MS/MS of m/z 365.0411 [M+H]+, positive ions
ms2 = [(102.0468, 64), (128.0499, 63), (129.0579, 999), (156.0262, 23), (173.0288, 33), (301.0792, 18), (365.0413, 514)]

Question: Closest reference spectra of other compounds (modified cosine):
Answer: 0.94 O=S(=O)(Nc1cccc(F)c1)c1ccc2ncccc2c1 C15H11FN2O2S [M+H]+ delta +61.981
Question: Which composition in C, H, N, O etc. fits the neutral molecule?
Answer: C16H10F2N2O4S
Question: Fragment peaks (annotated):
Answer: 128.0499 C9H6N+
Question: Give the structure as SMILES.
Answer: c12cccc(S(=O)(=O)Nc3cc(C(=O)O)c(F)cc3F)c1cccn2
Question: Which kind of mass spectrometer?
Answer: Bruker timsTOF Pro 2
Question: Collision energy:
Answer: 20/40/60 eV combined
Question: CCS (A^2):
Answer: 174.2
